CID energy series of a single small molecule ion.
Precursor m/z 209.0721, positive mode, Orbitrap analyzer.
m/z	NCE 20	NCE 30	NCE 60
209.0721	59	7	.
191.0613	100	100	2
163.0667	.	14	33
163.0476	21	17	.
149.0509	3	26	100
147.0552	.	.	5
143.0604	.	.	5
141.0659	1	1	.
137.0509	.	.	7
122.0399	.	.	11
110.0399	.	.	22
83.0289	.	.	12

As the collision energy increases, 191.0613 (C10H8FN2O+) gives way to 149.0509 (C8H6FN2+) as the dominant ion.
Adduct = [M+H]+
Fragments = 191.0613 C10H8FN2O+; 163.0667 C9H8FN2+; 149.0509 C8H6FN2+
Formula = C10H9FN2O2
Smiles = n1c(CCC(=O)O)[nH]c2cccc(F)c12
